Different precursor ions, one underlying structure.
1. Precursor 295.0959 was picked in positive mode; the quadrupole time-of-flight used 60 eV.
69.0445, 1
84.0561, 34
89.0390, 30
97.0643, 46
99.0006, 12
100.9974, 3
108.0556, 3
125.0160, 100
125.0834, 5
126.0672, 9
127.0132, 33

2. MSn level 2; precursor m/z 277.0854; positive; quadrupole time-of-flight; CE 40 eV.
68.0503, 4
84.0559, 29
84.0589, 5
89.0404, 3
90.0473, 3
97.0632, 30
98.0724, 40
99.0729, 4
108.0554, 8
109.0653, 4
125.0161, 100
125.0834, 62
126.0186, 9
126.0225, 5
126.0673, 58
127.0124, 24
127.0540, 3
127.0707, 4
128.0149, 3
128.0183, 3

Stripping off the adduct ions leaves 294.0886 from 295.0959 as [M+H]+; 294.0887 from 277.0854 as [M+H-H2O]+.
Q: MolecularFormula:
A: C13H15ClN4O2
Q: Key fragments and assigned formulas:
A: from the [M+H-H2O]+ precursor, 126.0673 C5H8N3O+, 125.0834 C5H9N4+, 125.0161 C7H6Cl+, 98.0724 C4H8N3+, 84.0559 C3H6N3+
Q: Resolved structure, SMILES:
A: Cc1nc(C(CO)NC(=O)Cc2ccc(Cl)cc2)n[nH]1
